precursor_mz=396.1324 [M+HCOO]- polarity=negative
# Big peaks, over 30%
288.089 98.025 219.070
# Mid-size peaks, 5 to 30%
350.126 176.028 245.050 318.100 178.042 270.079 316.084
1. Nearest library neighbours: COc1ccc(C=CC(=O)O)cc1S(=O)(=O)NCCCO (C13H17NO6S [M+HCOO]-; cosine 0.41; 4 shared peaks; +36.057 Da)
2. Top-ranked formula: C17H22ClN3O3
3. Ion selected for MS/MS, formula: C18H23ClN3O5-
4. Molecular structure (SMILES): COCC(CO)NC(=O)Cc1c(C)nn(-c2ccc(Cl)cc2)c1C
5. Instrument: Bruker timsTOF Pro 2
6. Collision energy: 40 eV
7. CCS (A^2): 197.9
